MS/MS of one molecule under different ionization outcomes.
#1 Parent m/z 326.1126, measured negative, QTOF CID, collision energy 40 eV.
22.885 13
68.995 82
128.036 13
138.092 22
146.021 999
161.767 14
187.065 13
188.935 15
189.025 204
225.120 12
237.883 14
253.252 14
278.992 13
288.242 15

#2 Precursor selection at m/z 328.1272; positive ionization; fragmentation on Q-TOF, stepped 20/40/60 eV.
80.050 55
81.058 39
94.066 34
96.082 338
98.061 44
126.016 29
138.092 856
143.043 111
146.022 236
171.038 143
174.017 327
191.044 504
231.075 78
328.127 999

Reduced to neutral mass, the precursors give 327.1199 from 326.1126 as [M-H]-, 327.1199 from 328.1272 as [M+H]+.
{"formula": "C15H16F3N3O2", "fragments": "from the [M+H]+ precursor, 231.075 C10H10F3N2O+, 191.044 C7H6F3N2O+, 174.017 C7H3F3NO+, 146.022 C6H3F3N+, 96.082 C6H10N+", "smiles": "Cc1noc(C)c1C(C)(C)NC(=O)c1ccc(C(F)(F)F)nc1"}
